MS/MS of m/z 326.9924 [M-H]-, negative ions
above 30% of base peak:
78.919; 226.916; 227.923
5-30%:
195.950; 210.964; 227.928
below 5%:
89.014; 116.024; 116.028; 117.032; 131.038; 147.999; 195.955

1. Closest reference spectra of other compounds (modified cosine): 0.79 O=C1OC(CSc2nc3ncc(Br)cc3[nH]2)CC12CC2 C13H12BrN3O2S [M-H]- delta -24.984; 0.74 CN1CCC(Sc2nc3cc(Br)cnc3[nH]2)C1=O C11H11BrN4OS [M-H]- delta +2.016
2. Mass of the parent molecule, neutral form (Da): 327.9993
3. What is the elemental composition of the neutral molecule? C11H13BrN4OS
4. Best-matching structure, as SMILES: n1c(SC(C(N)=O)C(C)C)[nH]c2ncc(Br)cc12
5. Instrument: Bruker timsTOF Pro 2
6. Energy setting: 60 eV
7. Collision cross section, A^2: 164.9
